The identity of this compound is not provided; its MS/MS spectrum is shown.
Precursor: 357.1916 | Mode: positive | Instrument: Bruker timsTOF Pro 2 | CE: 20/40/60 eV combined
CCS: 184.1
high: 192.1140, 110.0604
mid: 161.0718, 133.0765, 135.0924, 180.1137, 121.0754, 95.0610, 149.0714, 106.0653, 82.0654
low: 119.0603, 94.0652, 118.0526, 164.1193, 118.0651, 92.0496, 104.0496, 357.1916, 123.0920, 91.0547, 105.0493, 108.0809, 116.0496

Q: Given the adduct [M+H]+, what is the neutral mass? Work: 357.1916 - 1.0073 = 356.1843 Da.
Note: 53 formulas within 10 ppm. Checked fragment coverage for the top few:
C14H25ClN8O +1.0 ppm, 94%
C13H25N8O2P +1.4 ppm, 94%
C19H24N4O3 -1.5 ppm, 94%
C15H20N10O +6.1 ppm, 94%
Although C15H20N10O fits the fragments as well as C19H24N4O3 does, the formula is C19H24N4O3 (-1.5 ppm, RDBE 10).
Consistent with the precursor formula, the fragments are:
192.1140 C10H14N3O+, loss of C9H11NO2
161.0718 C9H9N2O+, loss of C10H16N2O2
135.0924 C8H11N2+, loss of C11H14N2O3
133.0765 C8H9N2+, loss of C11H16N2O3
110.0604 C6H8NO+, loss of C13H17N3O2
Proposed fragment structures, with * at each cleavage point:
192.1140 *CC1CC(=O)N(C)C1c1cnn(C)c1
110.0604 *CC1CC(=O)N(C)C1*
Assigned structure Cc1ccc(OCC(=O)NCC2CC(=O)N(C)C2c2cnn(C)c2)cc1; molecular formula C19H24N4O3.
